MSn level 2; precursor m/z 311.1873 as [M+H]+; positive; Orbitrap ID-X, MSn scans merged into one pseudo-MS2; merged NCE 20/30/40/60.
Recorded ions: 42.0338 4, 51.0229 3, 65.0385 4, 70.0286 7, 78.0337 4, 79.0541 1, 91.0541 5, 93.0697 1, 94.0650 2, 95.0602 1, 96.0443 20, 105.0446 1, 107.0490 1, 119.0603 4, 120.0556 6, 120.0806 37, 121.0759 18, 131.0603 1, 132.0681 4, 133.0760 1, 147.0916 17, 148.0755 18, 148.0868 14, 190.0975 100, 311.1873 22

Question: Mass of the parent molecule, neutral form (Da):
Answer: 310.1794
Question: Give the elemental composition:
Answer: C18H22N4O
Question: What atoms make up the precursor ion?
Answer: C18H23N4O+
Question: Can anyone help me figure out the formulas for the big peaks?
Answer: 190.0975 C10H12N3O+; 148.0868 C8H10N3+; 148.0755 C9H10NO+; 147.0916 C9H11N2+; 121.0759 C7H9N2+; 120.0806 C8H10N+; 96.0443 C5H6NO+; 70.0286 C3H4NO+
Question: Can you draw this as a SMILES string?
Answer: Cc1ccc(N(C)C(=O)N2CCN(c3ccccn3)CC2)cc1
Question: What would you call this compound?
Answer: N-methyl-N-(4-methylphenyl)-4-(pyridin-2-yl)piperazine-1-carboxamide
